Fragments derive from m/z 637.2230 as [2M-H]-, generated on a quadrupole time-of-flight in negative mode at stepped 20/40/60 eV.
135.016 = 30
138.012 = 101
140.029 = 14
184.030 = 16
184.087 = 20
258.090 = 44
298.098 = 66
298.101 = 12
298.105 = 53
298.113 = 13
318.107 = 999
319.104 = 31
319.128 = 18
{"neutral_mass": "319.1144", "formula": "C13H16F3N3O3", "fragments": "318.107 C13H15F3N3O3-", "smiles": "O=C(NC1CC(O)C12CCOCC2)c1nc[nH]c1C(F)(F)F"}
